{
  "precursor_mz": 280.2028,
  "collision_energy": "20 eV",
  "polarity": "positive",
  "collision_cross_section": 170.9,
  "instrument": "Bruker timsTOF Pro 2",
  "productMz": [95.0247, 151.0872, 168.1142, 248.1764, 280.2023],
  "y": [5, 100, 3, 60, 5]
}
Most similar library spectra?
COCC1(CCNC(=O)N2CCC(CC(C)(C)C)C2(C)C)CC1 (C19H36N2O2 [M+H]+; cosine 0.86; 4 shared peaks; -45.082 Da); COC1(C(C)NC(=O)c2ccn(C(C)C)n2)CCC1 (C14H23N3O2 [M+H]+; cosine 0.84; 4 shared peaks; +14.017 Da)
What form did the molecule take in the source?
[M+H]+
Monoisotopic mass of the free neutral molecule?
279.1947
Anyone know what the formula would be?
C15H25N3O2
Formula, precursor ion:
C15H26N3O2+
Compound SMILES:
COC1(C(C)NC(=O)c2cnn(CC(C)C)c2)CCC1
Identified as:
N-[1-(1-methoxycyclobutyl)ethyl]-1-(2-methylpropyl)-1H-pyrazole-4-carboxamide
